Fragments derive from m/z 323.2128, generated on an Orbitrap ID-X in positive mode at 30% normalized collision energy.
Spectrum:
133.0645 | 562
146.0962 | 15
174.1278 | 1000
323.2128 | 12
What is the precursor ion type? [M+H]+
Molecular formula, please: C21H26N2O
MS2 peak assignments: 174.1278 C12H16N+; 133.0645 C9H9O+
Structural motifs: amide, aniline nitrogen, benzene ring
Proposed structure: Cc1ccc(C(=O)NCCc2ccc3c(c2)CCCN3C)cc1C
